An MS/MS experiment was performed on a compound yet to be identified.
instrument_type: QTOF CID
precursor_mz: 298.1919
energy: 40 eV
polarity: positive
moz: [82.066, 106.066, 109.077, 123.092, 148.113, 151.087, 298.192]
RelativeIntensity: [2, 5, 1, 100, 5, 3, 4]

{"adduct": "[M+H]+", "formula": "C18H23N3O", "smiles": "Cc1nn(C)c(C)c1CC(=O)Nc1cccc2c1CCCC2"}
